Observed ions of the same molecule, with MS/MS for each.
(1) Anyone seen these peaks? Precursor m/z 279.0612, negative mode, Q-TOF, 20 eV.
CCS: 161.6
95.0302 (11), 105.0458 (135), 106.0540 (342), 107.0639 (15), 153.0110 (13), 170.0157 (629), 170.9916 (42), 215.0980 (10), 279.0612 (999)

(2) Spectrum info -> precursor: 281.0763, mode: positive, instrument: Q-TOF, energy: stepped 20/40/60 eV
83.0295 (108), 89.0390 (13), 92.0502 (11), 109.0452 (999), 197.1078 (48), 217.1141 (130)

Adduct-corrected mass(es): 280.0685 from 279.0612 as [M-H]-, 280.0690 from 281.0763 as [M+H]+.
Question: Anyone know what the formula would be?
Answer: C13H13FN2O2S
Question: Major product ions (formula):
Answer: from the [M+H]+ precursor, 109.0452 C7H6F+
Question: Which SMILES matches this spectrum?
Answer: c1cc(F)ccc1CS(=O)(=O)Nc1cc(C)ccn1
